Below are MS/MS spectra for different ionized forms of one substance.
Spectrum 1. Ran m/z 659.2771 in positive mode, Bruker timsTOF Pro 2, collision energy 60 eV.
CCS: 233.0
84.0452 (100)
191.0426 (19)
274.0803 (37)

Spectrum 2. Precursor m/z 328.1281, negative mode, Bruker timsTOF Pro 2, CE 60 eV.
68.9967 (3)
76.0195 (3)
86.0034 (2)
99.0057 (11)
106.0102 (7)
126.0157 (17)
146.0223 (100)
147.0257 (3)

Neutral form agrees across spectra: 329.1349 from 659.2771 as [2M+H]+; 329.1354 from 328.1281 as [M-H]-.
1. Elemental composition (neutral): C15H18F3N3O2
2. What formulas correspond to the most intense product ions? from the [M-H]- precursor, 146.0223 C6H3F3N-, 126.0157 C6H2F2N-, 106.0102 C6HFN-, 76.0195 C5H2N-, 68.9967 CF3-
3. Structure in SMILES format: FC(F)(F)c1cnccc1C(=O)NC1CC(=O)N(C(C)(C)C)C1
